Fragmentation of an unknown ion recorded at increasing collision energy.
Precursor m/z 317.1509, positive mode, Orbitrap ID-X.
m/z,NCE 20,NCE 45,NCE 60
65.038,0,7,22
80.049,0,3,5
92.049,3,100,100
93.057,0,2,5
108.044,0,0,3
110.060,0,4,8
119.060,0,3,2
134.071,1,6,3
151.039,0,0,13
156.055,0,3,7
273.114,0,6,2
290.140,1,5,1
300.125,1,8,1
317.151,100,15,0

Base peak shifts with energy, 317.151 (C18H17N6+) first, then 92.049 (C6H6N+) at the top of the ramp.
Adduct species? [M+H]+. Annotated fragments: 92.049 C6H6N+. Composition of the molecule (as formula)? C18H16N6. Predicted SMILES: Cc1cccc(-n2ncc3c(NCc4cccnc4)ncnc32)c1.
